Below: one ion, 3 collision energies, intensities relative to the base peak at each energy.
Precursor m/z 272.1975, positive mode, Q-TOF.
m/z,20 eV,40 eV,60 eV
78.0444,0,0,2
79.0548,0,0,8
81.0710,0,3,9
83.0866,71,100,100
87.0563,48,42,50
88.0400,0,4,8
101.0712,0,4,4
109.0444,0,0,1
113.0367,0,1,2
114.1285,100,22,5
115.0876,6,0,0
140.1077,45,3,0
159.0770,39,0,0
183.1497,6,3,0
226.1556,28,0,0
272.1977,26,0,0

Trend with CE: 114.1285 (C7H16N+) dominant early, 83.0866 (C6H11+) dominant late.
{"adduct": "[M+H]+", "fragments": "226.1556 C11H20N3O2+; 159.0770 C6H11N2O3+; 140.1077 C8H14NO+; 114.1285 C7H16N+; 87.0563 C3H7N2O+; 83.0866 C6H11+", "formula": "C13H25N3O3", "smiles": "CCOC(=O)NCCNC(=O)N(C)CC1CCCC1"}
